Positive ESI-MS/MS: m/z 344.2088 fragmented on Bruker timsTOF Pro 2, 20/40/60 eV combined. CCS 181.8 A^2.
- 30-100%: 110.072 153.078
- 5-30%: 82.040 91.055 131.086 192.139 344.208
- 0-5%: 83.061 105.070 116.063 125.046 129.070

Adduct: [M+H]+
Diagnostic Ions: 91.055 = benzyl/tropylium
Formula: C18H25N5O2
Groups: urea; benzene ring; morpholine
Smiles: CCn1cnnc1CNC(=O)N1CCOC(CCc2ccccc2)C1
